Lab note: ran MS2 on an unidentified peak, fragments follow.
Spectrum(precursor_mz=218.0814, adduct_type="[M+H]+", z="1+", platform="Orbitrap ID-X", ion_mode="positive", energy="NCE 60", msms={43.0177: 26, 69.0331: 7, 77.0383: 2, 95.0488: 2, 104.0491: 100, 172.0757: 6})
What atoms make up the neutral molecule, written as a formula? C12H11NO3
Which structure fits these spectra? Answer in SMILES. Cc1oc(-c2ccccc2)nc1CC(=O)O
